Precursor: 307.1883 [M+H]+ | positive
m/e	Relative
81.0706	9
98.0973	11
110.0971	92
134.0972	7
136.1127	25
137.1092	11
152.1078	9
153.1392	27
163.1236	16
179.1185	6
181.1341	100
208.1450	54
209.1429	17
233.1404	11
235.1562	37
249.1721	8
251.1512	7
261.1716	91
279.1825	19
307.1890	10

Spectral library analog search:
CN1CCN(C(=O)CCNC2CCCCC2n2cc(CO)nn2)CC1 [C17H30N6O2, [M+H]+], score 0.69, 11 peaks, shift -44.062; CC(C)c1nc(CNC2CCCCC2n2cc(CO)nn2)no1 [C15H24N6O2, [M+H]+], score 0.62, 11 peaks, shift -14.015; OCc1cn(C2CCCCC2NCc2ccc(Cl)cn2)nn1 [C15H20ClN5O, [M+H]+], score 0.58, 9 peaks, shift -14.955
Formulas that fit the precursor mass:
C16H25F3O2 (+1.2 ppm), C14H22N6O2 (+2.0 ppm), C12H27N4O3P (-3.4 ppm), C13H27ClN4O2 (-4.0 ppm); 20 CHNOPSFCl formulas within 10 ppm
What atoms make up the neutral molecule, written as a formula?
C14H22N6O2
Fragmentation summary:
208.1450 C11H18N3O+; 181.1341 C10H17N2O+; 179.1185 C10H15N2O+; 110.0971 C7H12N+; 98.0973 C6H12N+; 81.0706 C6H9+
Annotation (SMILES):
CCc1noc(CNC2CCCCC2n2cc(CO)nn2)n1
Instrument:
Bruker timsTOF Pro 2
Collision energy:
20 eV
CCS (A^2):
169.2
